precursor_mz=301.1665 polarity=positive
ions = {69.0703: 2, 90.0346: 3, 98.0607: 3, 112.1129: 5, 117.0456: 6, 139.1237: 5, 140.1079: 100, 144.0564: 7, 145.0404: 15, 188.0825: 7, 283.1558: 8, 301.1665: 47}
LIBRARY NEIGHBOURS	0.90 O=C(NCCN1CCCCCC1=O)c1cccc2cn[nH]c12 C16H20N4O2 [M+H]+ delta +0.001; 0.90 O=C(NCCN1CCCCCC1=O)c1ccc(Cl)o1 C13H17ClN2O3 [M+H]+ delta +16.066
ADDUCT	[M+H]+
NEUTRAL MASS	300.1586
FORMULA	C16H20N4O2
FRAGMENTS	283.1558 C16H19N4O+; 145.0404 C8H5N2O+; 140.1079 C8H14NO+
SMILES	O=C(NCCN1CCCCCC1=O)c1cn2ccccc2n1
INSTRUMENT	Bruker timsTOF Pro 2
COLLISION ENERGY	stepped 20/40/60 eV
CCS	169.9
